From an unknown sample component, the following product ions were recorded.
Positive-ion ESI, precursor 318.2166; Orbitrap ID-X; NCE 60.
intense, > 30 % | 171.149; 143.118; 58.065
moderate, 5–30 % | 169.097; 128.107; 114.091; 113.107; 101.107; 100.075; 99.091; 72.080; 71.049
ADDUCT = [M+H]+
FORMULA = C18H27N3O2
SMILES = Cc1ccc(NC(=O)N2CCCN(C3CCOC3)CC2)cc1C
